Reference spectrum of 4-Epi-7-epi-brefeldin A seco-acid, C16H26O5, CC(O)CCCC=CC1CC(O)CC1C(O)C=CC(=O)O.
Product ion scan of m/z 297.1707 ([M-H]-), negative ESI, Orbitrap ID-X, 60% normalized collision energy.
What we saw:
m_z <- c(41.0030, 43.0186, 55.0186, 57.0342, 65.0394, 69.0342, 71.0135, 71.0499, 73.0291, 81.0343, 83.0500, 84.0214, 85.0657, 95.0500, 97.0656, 109.0293, 109.0656, 163.1126, 177.1282, 179.1436)
y <- c(87, 100, 19, 91, 14, 8, 11, 20, 8, 43, 100, 11, 20, 41, 14, 17, 11, 30, 15, 18)
annotation <- c("C2HO-", "C2H3O-", "C3H3O-", "C3H5O-", "C5H5-", "C4H5O-", "C3H3O2-", "C4H7O-", "C3H5O2-", "C5H5O-", "C5H7O-", "C4H4O2-", "C5H9O-", "C6H7O-", "C6H9O-", "C6H5O2-", "C7H9O-", "C11H15O-", "C12H17O-", "C12H19O-")
